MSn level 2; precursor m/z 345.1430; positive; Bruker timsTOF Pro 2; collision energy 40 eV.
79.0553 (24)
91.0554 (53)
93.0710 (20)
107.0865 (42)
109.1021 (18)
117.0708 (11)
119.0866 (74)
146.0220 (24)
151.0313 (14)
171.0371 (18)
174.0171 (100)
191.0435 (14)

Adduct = [M+H]+
Candidate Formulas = C11H23ClF2N6S (-1.2 ppm), C16H19F3N2O3 (+2.8 ppm), C24H18F2 (-5.6 ppm), C14H27F2O3PS (-8.5 ppm); 72 CHNOPSFCl formulas within 10 ppm
Formula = C16H19F3N2O3
Smiles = O=C(NCC12CCCC(CO)(CO1)C2)c1cccnc1C(F)(F)F
